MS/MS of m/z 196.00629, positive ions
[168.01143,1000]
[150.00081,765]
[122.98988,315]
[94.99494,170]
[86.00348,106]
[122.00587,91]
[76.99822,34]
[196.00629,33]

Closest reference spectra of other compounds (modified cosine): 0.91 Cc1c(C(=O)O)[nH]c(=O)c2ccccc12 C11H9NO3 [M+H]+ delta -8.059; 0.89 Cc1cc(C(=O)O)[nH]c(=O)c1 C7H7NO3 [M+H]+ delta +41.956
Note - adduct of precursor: [M+H]+
Possible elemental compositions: C8H5NO3S (0.0 ppm), C6H7F2NS2 (+1.1 ppm), C8H3ClFN3 (-4.8 ppm)
MolecularFormula: C8H5NO3S
Note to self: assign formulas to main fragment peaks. 168.01143 C7H6NO2S+; 150.00081 C7H4NOS+; 122.00587 C6H4NS+
Proposed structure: O=C(O)c1cc2ccsc2c(=O)[nH]1
Which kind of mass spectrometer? Orbitrap ID-X
CE: 45% (normalized)
